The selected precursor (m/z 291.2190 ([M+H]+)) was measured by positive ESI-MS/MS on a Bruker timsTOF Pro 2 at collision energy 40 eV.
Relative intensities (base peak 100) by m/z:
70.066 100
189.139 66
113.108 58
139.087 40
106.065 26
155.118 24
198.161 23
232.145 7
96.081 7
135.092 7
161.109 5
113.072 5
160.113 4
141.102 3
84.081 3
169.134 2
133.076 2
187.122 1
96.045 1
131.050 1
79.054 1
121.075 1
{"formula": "C16H26N4O", "smiles": "CC(C)NC(=O)NC1CCN(CCc2ccncc2)CC1"}
